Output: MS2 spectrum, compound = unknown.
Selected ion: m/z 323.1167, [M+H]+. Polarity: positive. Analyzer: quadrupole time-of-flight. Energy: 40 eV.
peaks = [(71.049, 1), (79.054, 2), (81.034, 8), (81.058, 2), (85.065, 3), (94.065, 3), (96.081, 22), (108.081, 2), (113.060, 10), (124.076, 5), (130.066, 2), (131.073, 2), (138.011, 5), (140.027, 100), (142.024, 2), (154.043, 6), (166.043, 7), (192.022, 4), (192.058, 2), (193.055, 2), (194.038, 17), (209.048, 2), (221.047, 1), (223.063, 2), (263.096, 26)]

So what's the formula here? C16H19ClN2O3
Which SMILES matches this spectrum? COC(=O)C(NC1CCN(c2cccc(Cl)c2)C1=O)C1CC1
